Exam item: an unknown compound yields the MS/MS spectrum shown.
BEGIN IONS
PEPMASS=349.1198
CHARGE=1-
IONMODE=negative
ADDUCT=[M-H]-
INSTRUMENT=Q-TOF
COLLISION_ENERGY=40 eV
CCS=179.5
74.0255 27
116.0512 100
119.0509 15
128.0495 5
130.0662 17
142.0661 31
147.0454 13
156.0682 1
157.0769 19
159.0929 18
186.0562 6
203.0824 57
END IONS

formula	C20H18N2O4
smiles	O=C(O)C(Cc1c[nH]c2ccccc12)NC(=O)C1COc2ccccc21
